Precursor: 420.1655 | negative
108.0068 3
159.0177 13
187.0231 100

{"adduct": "[M-H]-", "formula": "C20H22F3N5O2", "smiles": "CCOc1ccc(C2(CNc3ccc4nnc(C(F)(F)F)n4n3)CCOCC2)cc1", "instrument": "Bruker timsTOF Pro 2", "collision_energy": "60 eV", "ccs": "199.7"}
